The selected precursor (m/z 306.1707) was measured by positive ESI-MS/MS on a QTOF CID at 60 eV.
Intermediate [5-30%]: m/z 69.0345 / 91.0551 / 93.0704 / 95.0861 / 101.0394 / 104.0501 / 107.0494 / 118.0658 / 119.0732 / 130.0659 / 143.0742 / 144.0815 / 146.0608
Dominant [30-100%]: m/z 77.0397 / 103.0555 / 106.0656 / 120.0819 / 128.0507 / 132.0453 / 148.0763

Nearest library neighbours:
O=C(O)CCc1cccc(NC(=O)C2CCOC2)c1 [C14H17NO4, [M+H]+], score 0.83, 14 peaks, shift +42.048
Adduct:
[M+H]+
Possible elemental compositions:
C10H23N7O2S (+0.1 ppm), C10H20F5N5 (-1.5 ppm), C17H23NO4 (+2.3 ppm), C7H22ClF2N9 (-6.7 ppm), C17H24ClN3 (-8.0 ppm); 18 CHNOPSFCl formulas within 10 ppm
Candidate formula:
C17H23NO4
Which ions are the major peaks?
148.0763 C9H10NO+, 132.0453 C8H6NO+, 128.0507 C9H6N+, 106.0656 C7H8N+, 77.0397 C6H5+
Which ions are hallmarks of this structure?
91.0551 = benzyl/tropylium; 77.0397 = phenyl
Any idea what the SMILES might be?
CC(C)C1OCCC1C(=O)Nc1cccc(CCC(=O)O)c1
